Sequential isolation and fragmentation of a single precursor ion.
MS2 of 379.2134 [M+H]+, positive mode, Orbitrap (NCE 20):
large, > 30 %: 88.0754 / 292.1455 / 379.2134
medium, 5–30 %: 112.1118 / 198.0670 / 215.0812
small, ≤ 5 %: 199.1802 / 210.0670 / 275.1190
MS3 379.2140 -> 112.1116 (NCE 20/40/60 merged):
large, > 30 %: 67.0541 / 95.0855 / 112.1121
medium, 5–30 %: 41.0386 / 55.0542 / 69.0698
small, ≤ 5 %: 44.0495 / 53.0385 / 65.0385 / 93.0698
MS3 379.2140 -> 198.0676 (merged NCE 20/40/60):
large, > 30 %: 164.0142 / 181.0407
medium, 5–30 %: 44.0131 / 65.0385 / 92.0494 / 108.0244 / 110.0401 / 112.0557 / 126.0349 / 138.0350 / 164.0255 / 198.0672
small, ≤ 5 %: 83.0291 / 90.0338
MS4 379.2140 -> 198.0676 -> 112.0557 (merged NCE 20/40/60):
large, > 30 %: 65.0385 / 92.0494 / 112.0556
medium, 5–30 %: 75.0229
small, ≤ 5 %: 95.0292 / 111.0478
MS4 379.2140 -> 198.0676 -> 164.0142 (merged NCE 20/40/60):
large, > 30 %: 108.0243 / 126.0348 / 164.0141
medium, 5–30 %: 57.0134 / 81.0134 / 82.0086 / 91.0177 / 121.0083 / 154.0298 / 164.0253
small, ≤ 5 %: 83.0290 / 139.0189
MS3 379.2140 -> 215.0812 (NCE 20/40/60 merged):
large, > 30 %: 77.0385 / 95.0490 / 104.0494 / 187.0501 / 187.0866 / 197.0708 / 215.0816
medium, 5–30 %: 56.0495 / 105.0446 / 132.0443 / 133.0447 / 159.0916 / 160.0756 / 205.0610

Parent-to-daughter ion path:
C19H28FN4O3+ -(C12H14FN3O3)-> C7H14N+
C19H28FN4O3+ -(C11H19NO)-> C8H9FN3O2+ -(C2H2N2O2)-> C6H7FN+
C19H28FN4O3+ -(C11H19NO)-> C8H9FN3O2+ -(H6N2)-> C8H3FNO2+
{"formula": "C19H27FN4O3", "smiles": "NC(=O)c1ccc(F)c(NC(=O)NCC2(N3CCOCC3)CCCCC2)c1"}
